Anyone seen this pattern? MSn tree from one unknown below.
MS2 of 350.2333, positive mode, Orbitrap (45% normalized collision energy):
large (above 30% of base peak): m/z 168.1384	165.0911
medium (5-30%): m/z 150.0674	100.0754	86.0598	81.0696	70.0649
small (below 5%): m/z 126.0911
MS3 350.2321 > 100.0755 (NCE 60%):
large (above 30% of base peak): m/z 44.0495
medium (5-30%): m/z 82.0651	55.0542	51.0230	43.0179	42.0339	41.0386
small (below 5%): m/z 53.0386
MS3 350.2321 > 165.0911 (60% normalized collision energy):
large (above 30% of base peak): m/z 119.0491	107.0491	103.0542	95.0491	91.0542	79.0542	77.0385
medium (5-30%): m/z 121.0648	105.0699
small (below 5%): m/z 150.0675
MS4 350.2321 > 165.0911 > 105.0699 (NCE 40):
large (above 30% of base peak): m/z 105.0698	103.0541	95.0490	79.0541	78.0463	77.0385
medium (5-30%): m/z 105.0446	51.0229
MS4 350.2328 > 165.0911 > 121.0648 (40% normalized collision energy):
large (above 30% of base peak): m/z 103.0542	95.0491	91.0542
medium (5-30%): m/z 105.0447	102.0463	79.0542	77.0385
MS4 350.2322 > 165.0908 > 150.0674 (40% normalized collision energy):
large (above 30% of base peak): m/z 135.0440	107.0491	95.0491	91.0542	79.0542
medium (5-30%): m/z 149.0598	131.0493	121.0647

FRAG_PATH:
C20H32NO4+ -(C15H22O3)-> C5H10NO+
C20H32NO4+ -(C10H19NO2)-> C10H13O2+ -(C2H4O2)-> C8H9+
C20H32NO4+ -(C10H19NO2)-> C10H13O2+ -(C2H4O)-> C8H9O+
C20H32NO4+ -(C10H19NO2)-> C10H13O2+ -(CH3)-> C9H10O2+
Adduct: [M+H]+
Formula: C20H31NO4
Class: Phenols / Tyrosols and derivatives
Smiles: c1(OC)ccc(CCOC2CCCCC2N2CCC(O)C2)cc1OC
Name: Vernakalant
